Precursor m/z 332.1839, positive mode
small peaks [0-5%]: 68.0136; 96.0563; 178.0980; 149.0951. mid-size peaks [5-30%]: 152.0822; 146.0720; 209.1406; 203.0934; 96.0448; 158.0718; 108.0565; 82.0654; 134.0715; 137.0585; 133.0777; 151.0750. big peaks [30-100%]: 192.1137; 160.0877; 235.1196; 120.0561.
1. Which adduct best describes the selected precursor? [M+H]+
2. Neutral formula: C15H21N7O2
3. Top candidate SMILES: CCn1nncc1C(=O)NCC1CC(OC)CN1c1ccncn1
4. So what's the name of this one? 1-ethyl-N-{[(2R,4R)-4-methoxy-1-(pyrimidin-4-yl)pyrrolidin-2-yl]methyl}-1H-1,2,3-triazole-5-carboxamide
5. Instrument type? Bruker timsTOF Pro 2
6. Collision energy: 40 eV
7. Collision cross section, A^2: 181.3
